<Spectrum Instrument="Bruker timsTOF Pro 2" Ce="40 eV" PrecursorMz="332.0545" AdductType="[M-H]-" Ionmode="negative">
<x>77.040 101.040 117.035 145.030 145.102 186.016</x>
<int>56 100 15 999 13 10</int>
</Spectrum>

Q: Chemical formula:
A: C17H10F3NO3
Q: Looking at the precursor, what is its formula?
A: C17H9F3NO3-
Q: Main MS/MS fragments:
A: 145.030 C9H5O2-, 101.040 C8H5-
Q: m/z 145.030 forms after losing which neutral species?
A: C8H4F3NO
Q: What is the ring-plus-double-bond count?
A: 12
Q: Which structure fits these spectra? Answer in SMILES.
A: O=C(Nc1cccc(C(F)(F)F)c1)c1cc(=O)c2ccccc2o1
